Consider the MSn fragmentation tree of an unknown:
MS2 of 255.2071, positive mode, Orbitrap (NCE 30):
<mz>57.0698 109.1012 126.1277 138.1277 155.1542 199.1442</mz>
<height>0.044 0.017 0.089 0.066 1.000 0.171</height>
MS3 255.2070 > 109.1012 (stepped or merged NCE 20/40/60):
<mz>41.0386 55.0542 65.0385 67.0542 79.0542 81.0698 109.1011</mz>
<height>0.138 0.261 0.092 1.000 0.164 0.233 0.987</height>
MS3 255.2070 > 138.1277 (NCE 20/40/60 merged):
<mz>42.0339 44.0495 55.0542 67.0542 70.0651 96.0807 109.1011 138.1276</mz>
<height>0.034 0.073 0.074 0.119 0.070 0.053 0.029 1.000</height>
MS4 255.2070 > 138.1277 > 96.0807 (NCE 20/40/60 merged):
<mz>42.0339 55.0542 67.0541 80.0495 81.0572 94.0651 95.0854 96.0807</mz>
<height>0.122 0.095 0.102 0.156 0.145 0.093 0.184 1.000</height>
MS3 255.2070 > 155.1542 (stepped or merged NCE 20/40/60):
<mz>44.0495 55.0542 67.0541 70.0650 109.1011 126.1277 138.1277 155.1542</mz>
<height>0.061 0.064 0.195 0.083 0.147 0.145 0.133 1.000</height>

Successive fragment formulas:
C14H27N2O2+ -(C6H14N2O2)-> C8H13+
C14H27N2O2+ -(C5H11NO2)-> C9H16N+ -(C3H6)-> C6H10N+
C14H27N2O2+ -(C5H8O2)-> C9H19N2+
1. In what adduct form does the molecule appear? [M+H]+
2. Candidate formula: C14H26N2O2
3. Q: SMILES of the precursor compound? C1CNCCC12CCCN(C(=O)OC(C)(C)C)C2
